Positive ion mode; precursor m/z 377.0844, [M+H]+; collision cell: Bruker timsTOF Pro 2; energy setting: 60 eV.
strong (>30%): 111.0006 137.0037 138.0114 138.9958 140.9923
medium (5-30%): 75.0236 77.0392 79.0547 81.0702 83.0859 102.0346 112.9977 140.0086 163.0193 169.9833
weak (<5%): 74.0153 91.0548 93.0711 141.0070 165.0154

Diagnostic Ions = 77.0392 = phenyl
Formula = C17H17ClN4O2S
Smiles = Clc1ccc(-c2nc(CSc3nnc(C4CCCCC4)o3)no2)cc1
